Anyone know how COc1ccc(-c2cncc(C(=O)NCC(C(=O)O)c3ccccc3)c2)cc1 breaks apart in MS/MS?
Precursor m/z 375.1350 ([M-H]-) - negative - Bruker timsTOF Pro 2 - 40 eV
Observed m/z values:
high (above 30% of base peak):
227.082 [C13H11N2O2-], 184.077 [C12H10NO-], 169.055 [C11H7NO-]
CCS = 199.3
